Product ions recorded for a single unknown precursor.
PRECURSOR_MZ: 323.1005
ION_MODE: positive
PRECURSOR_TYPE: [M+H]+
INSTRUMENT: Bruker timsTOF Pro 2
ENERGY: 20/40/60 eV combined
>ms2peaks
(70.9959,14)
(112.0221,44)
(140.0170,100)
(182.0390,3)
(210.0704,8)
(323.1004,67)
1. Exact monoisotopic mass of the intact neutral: 322.0922
2. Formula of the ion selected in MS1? C14H19N4OS2+
3. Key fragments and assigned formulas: 210.0704 C9H12N3OS+, 140.0170 C6H6NOS+, 112.0221 C5H6NS+
4. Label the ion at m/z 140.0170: C6H6NOS+
5. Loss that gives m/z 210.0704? C5H7NS
6. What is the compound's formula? C14H18N4OS2
7. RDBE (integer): 8
8. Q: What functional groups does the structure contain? amide; aniline nitrogen; thiazole
9. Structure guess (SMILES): Cc1nc(C)c(C(=O)N2CCCN(c3nccs3)CC2)s1
